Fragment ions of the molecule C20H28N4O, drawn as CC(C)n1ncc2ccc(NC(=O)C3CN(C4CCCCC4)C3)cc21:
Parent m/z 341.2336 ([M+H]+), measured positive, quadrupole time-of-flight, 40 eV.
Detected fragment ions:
(188.0825 100.0%) "C10H10N3O+"
(230.1293 62.9%) "C13H16N3O+"
(112.1122 28.0%) "C7H14N+"
(134.0716 22.3%) "C7H8N3+"
(186.0666 12.1%) "C10H8N3O+"
(170.0717 11.5%) "C10H8N3+"
(146.0716 10.2%) "C8H8N3+"
(83.0857 9.8%) "C6H11+"
(187.0738 9.2%) "C10H9N3O+"
(176.1185 9.1%) "C10H14N3+"
(212.1185 7.7%) "C13H14N3+"
(174.1030 7.3%) "C10H12N3+"
CCS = 196.6
